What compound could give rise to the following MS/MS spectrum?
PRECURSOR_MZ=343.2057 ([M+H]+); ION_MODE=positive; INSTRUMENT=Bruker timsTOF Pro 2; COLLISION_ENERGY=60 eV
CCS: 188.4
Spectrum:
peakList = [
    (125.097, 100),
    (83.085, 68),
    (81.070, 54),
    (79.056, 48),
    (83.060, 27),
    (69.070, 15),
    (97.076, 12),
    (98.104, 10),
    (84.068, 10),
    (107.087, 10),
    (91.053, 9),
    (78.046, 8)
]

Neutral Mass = 342.1977
Precursor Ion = C17H31N2O3S+
Fragments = 125.097 C8H13O+, 97.076 C5H9N2+, 84.068 C4H8N2+, 83.085 C6H11+, 83.060 C4H7N2+, 81.070 C6H9+, 79.056 C6H7+, 69.070 C5H9+
Formula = C17H30N2O3S
Groups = amide, tertiary amine, piperazine
Smiles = CCCCC1(C(=O)N2CCN(C3CCS(=O)(=O)CC3)CC2)CC1
